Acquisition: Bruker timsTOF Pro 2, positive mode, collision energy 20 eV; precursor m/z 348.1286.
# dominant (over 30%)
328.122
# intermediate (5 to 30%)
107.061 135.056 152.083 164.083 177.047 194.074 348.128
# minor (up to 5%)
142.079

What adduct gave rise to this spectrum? [M+H]+. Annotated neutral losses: FH (hydrogen fluoride) to 328.122. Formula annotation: C18H19ClFN3O. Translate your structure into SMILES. c1ccc(C2(F)CCN(C(=O)C(C)c3ncccn3)CC2)c(Cl)c1.
